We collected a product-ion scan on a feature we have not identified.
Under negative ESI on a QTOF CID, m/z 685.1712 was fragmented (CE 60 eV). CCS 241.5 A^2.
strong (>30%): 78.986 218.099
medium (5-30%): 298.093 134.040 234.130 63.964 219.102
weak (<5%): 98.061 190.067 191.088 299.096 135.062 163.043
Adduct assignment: [2M-H]-. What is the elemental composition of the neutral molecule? C15H18FNO5S. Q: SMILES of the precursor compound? c1(CS(C)(=O)=O)ccc(F)cc1CNC(=O)C1(C(=O)O)CCC1.
